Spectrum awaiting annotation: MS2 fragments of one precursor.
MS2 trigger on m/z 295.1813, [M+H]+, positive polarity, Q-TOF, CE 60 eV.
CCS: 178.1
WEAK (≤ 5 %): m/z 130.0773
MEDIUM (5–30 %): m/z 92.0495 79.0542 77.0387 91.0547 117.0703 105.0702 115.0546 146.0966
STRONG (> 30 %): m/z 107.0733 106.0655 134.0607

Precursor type [M+H]+; M(neutral) = 295.1813 - 1.0073 = 294.1740 Da.
My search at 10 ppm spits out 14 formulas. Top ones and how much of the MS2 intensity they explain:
C16H23FN2O2 -1.1 ppm, 98%
C19H22N2O +2.8 ppm, 98%
C12H19FN8 +8.0 ppm, 87%
C16H26N2OS -8.7 ppm, 98%
Tie-break: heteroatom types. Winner C19H22N2O (+2.8 ppm, RDBE 10); runner-up C16H23FN2O2 needs more element kinds.
Main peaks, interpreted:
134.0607 C8H8NO+, loss of C11H15N
117.0703 C9H9+, loss of C10H14N2O
107.0733 C7H9N+, loss of C12H14NO
106.0655 C7H8N+, loss of C12H15NO
105.0702 C8H9+, loss of C11H14N2O
92.0495 C6H6N+, loss of C13H17NO
91.0547 C7H7+, loss of C12H16N2O; benzyl/tropylium
79.0542 C6H7+, loss of C13H16N2O
77.0387 C6H5+, loss of C13H18N2O; phenyl
Substructure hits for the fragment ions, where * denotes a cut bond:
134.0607 *C(=O)Cc1ccc(C)nc1
117.0703 *c1ccccc1C(*)(C)C
107.0733 *Cc1ccc(C)nc1
106.0655 *Cc1ccc(C)nc1
Output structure C1(C)(C)c2ccccc2CCN1C(=O)Cc1ccc(C)nc1, formula C19H22N2O.
